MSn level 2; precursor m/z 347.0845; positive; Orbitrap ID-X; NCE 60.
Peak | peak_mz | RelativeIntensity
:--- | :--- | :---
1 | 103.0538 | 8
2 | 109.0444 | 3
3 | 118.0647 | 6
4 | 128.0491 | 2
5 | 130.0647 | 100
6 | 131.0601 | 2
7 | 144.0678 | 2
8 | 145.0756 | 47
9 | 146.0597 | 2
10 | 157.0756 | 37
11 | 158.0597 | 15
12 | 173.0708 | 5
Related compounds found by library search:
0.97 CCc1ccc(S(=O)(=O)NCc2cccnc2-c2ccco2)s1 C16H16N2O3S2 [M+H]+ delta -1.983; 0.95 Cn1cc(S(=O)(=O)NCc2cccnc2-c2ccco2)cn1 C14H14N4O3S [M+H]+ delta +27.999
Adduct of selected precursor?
[M+H]+
Write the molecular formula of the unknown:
C17H15FN2O3S
Determine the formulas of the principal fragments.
158.0597 C10H8NO+, 157.0756 C10H9N2+, 145.0756 C9H9N2+, 130.0647 C9H8N+, 118.0647 C8H8N+
Q: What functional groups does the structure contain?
sulfonamide, benzene ring, pyridine, furan, aryl fluoride
Proposed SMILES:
Cc1cc(F)ccc1S(=O)(=O)NCc1cccnc1-c1ccco1
